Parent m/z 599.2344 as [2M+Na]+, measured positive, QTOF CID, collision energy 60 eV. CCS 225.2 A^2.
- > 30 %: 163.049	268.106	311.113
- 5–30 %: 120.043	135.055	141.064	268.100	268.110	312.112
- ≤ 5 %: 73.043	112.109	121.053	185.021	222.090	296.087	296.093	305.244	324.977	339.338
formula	C14H16N4O3
smiles	COc1cccc(-c2noc(NC3CCN(C)C3=O)n2)c1
